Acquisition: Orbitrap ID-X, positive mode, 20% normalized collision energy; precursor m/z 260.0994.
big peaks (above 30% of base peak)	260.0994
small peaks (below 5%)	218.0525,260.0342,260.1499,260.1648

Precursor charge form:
[M+H]+
Formulas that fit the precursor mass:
C14H11F2N3 (+0.1 ppm), C9H17N5S2 (-1.6 ppm), C9H9N9O (-3.4 ppm), C11H12F3N3O (-4.3 ppm), C11H18ClN3S (+4.4 ppm); 9 CHNOPSFCl formulas within 5 ppm
Formula:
C14H11F2N3
Which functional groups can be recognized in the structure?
nitrile; benzene ring; pyridine; pyrrolidine; aryl fluoride
Canonical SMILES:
N#Cc1cnc2c(F)cc(F)cc2c1N1CCCC1
